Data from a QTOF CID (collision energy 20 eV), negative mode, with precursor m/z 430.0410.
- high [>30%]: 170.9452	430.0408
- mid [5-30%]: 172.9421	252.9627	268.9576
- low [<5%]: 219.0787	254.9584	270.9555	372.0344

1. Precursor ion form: [M-H]-
2. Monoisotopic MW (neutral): 431.0481
3. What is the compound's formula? C19H18BrN3O4
4. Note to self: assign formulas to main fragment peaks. 372.0344 C17H15BrN3O2-; 170.9452 C6H4BrO-
5. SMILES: CC(C)Oc1ccc(-c2nonc2NC(=O)COc2ccc(Br)cc2)cc1
